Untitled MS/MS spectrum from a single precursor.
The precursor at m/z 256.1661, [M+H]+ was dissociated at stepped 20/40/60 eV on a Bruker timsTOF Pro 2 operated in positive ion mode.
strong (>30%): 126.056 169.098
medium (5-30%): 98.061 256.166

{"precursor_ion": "C12H22N3O3+", "fragments": "169.098 C8H13N2O2+; 126.056 C6H8NO2+; 98.061 C5H8NO+", "formula": "C12H21N3O3", "smiles": "CC(C)NC(=O)CN(C)CCN1C(=O)CCC1=O"}
